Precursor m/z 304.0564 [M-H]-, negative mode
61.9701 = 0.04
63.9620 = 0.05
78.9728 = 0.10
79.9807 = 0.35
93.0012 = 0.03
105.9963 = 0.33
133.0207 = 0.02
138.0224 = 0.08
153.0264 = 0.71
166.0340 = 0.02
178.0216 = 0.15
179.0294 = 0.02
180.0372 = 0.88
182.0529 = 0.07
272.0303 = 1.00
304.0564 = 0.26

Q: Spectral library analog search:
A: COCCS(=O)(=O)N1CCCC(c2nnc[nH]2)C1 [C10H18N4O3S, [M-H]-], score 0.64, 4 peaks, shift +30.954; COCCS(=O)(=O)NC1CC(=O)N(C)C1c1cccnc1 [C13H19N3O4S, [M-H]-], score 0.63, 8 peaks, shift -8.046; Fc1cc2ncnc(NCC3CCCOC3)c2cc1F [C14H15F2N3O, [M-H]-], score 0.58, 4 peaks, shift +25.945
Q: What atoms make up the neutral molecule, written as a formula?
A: C11H13F2N3O3S
Q: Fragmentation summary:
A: 272.0303 C10H8F2N3O2S-, 182.0529 C8H6F2N3-, 180.0372 C8H4F2N3-, 153.0264 C7H3F2N2-, 138.0224 C3H8NO3S-, 105.9963 C2H4NO2S-, 79.9807 H2NO2S-, 78.9728 HNO2S-
Q: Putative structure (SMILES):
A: COCCS(=O)(=O)NCc1nc2c(F)c(F)ccc2[nH]1
Q: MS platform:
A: Orbitrap ID-X
Q: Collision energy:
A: stepped or merged NCE 15/20/30/60
